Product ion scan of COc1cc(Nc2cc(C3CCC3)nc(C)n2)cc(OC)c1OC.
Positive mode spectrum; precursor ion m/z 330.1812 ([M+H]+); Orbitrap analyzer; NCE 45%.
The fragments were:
302.150 [100] C16H20N3O3+
241.121 [39]
272.103 [20] C14H14N3O3+
286.119 [11] C15H16N3O3+
330.181 [8] C18H24N3O3+
269.152 [8]
269.116 [7]
287.127 [4] C15H17N3O3+
300.135 [4] C16H18N3O3+
314.150 [4] C17H20N3O3+
258.123 [3] C14H16N3O2+
240.113 [2] C14H14N3O+
